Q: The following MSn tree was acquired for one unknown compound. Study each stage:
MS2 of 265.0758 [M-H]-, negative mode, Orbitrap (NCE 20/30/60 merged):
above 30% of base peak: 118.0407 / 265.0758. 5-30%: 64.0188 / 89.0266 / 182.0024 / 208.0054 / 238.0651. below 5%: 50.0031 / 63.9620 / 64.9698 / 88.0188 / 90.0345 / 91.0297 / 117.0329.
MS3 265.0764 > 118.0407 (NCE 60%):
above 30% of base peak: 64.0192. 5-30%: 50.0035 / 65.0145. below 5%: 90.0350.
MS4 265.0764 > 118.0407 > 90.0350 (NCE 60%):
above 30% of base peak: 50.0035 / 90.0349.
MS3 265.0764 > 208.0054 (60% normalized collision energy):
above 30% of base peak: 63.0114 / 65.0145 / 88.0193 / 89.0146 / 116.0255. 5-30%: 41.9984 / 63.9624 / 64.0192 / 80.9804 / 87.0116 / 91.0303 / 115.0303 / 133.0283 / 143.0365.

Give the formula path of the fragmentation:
C11H13N4O2S- -(C5H9NO2S)-> C6H4N3- -(N2)-> C6H4N-
C11H13N4O2S- -(C4H9)-> C7H4N4O2S-
Formula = C11H14N4O2S
Smiles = CCC1CC1NS(=O)(=O)c1cnn2ncccc12
